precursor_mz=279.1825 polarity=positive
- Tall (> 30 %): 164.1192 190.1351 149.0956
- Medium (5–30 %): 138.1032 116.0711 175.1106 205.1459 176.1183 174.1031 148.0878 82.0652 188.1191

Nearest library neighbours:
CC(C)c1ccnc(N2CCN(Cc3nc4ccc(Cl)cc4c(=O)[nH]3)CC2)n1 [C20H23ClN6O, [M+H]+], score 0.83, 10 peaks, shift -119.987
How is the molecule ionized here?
[M+H]+
Formula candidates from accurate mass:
C13H27ClN2O2 (-3.2 ppm), C14H22N4O2 (+3.4 ppm), C9H20F2N8 (-9.6 ppm); 9 CHNOPSFCl formulas within 10 ppm
What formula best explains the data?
C14H22N4O2
Write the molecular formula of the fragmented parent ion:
C14H23N4O2+
Any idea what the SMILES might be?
COCC(=O)N1CCN(c2nccc(C(C)C)n2)CC1
Instrument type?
Bruker timsTOF Pro 2
CE:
40 eV
CCS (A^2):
164.7
